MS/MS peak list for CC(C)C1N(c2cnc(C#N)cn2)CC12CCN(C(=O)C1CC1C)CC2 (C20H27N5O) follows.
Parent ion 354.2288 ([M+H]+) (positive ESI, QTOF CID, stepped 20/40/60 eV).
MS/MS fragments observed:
major (>30%) | 83.050 [C5H7O+]	133.052 [C6H5N4+]	272.188 [C15H22N5+]	354.230 [C20H28N5O+]
moderate (5-30%) | 96.081 [C6H10N+]	106.041 [C5H4N3+]	152.144 [C10H18N+]	222.186 [C14H24NO+]	298.167 [C16H20N5O+]
minor (<5%) | 79.055 [C6H7+]	81.071 [C6H9+]	82.066 [C5H8N+]	104.025 [C5H2N3+]	140.144 [C9H18N+]	199.099 [C11H11N4+]	234.186 [C15H24NO+]
CCS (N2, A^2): 199.5
